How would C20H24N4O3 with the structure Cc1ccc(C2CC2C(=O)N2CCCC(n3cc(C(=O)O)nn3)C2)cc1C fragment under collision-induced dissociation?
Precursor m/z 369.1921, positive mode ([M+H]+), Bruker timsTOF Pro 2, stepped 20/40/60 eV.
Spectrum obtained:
#mass/charge;Intensity (%);ion
158.0730;100;
84.0812;90;C5H10N+
173.0965;88;C12H13O+
145.1017;40;C11H13+
256.1705;39;C17H22NO+
155.0859;26;C12H11+
130.0779;17;C10H10+
157.0650;17;C11H9O+
129.0702;15;C10H9+
153.1138;11;C7H13N4+
115.0548;9;C9H7+
105.0705;8;C8H9+
297.1963;7;
153.0697;7;C12H9+
128.0625;6;C10H8+
325.2029;6;C19H25N4O+
